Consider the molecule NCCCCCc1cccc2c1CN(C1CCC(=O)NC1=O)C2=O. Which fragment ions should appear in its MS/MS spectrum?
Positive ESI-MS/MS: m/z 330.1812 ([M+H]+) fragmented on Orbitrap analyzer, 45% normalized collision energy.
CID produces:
84.0444 (8)
146.0601 (18)
159.1169 (66)
184.1123 (8)
200.1072 (15)
201.1388 (5)
202.1228 (30)
219.1493 (100)
240.1384 (7)
257.1650 (43)
285.1601 (14)
